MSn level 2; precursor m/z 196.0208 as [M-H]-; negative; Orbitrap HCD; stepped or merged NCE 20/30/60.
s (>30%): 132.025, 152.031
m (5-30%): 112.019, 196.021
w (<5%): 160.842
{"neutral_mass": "197.0288", "precursor_ion": "C9H4F2NO2-", "fragments": "152.031 C8H4F2N-, 132.025 C8H3FN-, 112.019 C8H2N-", "neutral_losses": "CO2 (carbon dioxide) to 152.031", "formula": "C9H5F2NO2", "rdbe": "7", "groups": "carboxylic acid; benzene ring; indole; aryl fluoride", "smiles": "O=C(O)c1cc2c(F)cc(F)cc2[nH]1"}
